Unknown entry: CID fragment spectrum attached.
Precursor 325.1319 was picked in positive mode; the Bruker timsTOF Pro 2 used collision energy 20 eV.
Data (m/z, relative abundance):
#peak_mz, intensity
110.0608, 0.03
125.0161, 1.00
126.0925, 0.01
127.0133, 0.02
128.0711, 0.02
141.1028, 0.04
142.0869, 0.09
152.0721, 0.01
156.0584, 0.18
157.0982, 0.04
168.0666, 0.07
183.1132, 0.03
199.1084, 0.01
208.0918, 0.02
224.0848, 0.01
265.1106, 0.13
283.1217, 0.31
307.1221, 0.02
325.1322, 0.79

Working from [M+H]+: M = 325.1319 - 1.0073 = 324.1246 Da.
A 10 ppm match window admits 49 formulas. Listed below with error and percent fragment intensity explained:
C16H21ClN2O3 +1.7 ppm, 97%
C10H22ClN6O2P +4.9 ppm, 97%
C9H18ClFN8O2 +6.5 ppm, 97%
Equal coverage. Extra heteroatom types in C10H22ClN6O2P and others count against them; C16H21ClN2O3 stands (+1.7 ppm, RDBE 7).
Interpretation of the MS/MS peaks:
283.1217 C14H20ClN2O2+, loss of ketene (C2H2O)
265.1106 C14H18ClN2O+, loss of C2H4O2
156.0584 C8H11ClN+, loss of C8H11NO3
142.0869 C7H12NO2+, loss of C9H10ClNO
125.0161 C7H6Cl+, loss of C9H16N2O3; chlorobenzyl
Cleavage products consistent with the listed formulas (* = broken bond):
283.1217 *N1CCCC(O)(C(=O)N(C)Cc2ccccc2Cl)C1
265.1106 *N1CCCC(*)(C(=O)N(C)Cc2ccccc2Cl)C1
156.0584 *N(C)Cc1ccccc1Cl
142.0869 *C1(O)CCCN(C(C)=O)C1
It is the C16H21ClN2O3 compound drawn as CC(=O)N1CCCC(O)(C(=O)N(C)Cc2ccccc2Cl)C1.
